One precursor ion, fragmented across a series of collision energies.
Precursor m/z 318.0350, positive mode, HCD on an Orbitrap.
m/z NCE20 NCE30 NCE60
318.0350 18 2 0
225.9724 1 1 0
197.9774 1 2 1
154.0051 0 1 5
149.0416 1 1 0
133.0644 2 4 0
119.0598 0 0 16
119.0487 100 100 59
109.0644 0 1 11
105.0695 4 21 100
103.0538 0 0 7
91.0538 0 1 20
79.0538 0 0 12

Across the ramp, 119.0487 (C8H7O+) is the base peak at the low end and 105.0695 (C8H9+) at the high end.
Ion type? [M+H]+. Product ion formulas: 119.0487 C8H7O+, 105.0695 C8H9+, 91.0538 C7H7+, 79.0538 C6H7+. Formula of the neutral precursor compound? C16H12ClNO2S. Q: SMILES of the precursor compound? o1c(SCC(=O)c2ccc(C)cc2)nc2cc(Cl)ccc12.
